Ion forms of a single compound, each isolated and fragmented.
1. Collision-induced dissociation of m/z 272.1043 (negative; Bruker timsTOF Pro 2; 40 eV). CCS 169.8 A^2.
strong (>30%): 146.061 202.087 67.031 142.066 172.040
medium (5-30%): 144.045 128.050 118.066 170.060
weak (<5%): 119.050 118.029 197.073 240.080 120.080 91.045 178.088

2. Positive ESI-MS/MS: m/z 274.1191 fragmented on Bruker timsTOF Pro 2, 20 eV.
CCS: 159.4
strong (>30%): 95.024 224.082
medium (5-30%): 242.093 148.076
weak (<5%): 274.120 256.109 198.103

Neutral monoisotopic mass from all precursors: 273.1116 from 272.1043 as [M-H]-; 273.1118 from 274.1191 as [M+H]+.
FORMULA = C14H15N3O3
FRAGMENTS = from the [M+H]+ precursor, 256.109 C14H14N3O2+; 242.093 C13H12N3O2+; 224.082 C13H10N3O+; 148.076 C9H10NO+; 95.024 C4H3N2O+
SMILES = COC(=O)CCc1cccc(NC(=O)c2cc[nH]n2)c1
